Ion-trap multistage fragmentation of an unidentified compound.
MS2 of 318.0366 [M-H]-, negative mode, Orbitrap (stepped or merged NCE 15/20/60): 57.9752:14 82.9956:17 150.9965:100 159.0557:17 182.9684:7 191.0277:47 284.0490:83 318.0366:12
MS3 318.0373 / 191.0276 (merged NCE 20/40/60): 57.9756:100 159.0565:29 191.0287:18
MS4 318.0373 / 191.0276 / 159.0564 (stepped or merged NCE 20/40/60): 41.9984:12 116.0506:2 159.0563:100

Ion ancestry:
C14H12N3O2S2-, minus C5H5NOS gives C9H7N2OS-, minus S gives C9H7N2O-
1. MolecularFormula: C14H13N3O2S2
2. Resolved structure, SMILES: Cc1cccc(C(=O)NNC(=S)NC(=O)c2cccs2)c1
